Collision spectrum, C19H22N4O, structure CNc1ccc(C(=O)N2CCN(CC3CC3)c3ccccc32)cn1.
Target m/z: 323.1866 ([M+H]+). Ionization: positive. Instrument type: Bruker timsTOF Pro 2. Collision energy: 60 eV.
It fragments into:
major: 80.0495 [C5H6N+] 107.0606 [C6H7N2+] 108.0685 [C6H8N2+] 135.0557 [C7H7N2O+] | moderate: 68.0496 [C4H6N+] 78.0340 [C5H4N+] 91.0420 [C6H5N+] 92.0497 [C6H6N+] 131.0613 [C8H7N2+] 132.0686 [C8H8N2+] 133.0764 [C8H9N2+] 137.0714 [C7H9N2O+] 209.0710 [C13H9N2O+] 212.0815 [C12H10N3O+] 265.1095 [C15H13N4O+] 267.1237 [C15H15N4O+]
